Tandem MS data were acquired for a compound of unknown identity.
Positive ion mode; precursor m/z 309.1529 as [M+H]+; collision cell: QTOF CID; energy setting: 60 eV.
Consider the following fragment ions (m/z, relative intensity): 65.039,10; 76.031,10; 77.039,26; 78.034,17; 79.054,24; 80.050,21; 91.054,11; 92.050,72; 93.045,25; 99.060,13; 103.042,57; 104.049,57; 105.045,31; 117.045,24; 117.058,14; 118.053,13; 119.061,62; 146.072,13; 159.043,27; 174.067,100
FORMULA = C15H18F2N4O
SMILES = N(C(=O)c1cnn(C)c1-n1cccc1)C1CCC(F)(F)CC1
